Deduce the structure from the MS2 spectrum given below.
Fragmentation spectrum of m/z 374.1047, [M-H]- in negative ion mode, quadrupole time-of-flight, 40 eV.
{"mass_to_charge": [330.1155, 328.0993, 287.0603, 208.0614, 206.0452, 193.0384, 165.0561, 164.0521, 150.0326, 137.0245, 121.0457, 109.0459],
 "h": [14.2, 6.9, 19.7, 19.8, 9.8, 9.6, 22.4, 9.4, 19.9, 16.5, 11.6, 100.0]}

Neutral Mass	375.1118
Formula	C19H18FNO6
Rdbe	11
Groups	carboxylic acid; amide; methoxy; benzene ring; aryl fluoride
Smiles	COc1cc(C(=O)NC(Cc2ccc(F)cc2)C(=O)O)cc2c1OCCO2
